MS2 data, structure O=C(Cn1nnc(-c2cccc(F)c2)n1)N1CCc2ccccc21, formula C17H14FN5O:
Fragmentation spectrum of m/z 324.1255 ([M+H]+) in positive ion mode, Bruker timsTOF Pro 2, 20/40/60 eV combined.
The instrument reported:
91.0547 [7.5] (C7H7+); 105.0706 [11.0]; 115.0548 [7.2]; 117.0582 [25.3]; 130.0658 [6.0]; 132.0816 [100.0]; 160.0765 [47.0] (C10H10NO+); 324.1260 [21.2] (C17H15FN5O+)
